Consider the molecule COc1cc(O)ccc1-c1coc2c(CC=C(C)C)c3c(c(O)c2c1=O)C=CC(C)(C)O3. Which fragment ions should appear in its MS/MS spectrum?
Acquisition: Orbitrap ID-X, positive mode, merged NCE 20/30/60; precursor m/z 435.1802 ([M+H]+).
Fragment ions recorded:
117.0699 Th, 5
121.0648 Th, 2
135.0805 Th, 16
157.0647 Th, 3
159.0441 Th, 8
163.0755 Th, 3
185.0600 Th, 4
189.0184 Th, 12
189.0548 Th, 6
203.0705 Th, 3
207.0289 Th, 3
213.0549 Th, 16 = C13H9O3+
231.0655 Th, 14
249.0760 Th, 2
307.0603 Th, 2 = C18H11O5+
343.0965 Th, 5 = C22H15O4+
346.0834 Th, 4 = C21H14O5+
361.1072 Th, 7 = C22H17O5+
379.1182 Th, 100 = C22H19O6+
435.1808 Th, 46 = C26H27O6+
